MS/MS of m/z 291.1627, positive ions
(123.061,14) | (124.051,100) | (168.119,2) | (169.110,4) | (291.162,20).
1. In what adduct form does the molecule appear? [M+H]+
2. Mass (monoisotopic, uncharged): 290.1543
3. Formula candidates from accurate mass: C14H24ClFN2O (-2.4 ppm), C15H19FN4O (+3.9 ppm), C9H21F3N4O3 (-4.0 ppm), C10H19F5N4 (+8.4 ppm); 16 CHNOPSFCl formulas within 10 ppm
4. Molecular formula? C15H19FN4O
5. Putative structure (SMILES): CCN(C(=O)Nc1cnn(C)c1)C(C)c1ccc(F)cc1
6. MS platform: Bruker timsTOF Pro 2
7. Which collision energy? 20 eV
8. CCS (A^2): 171.7
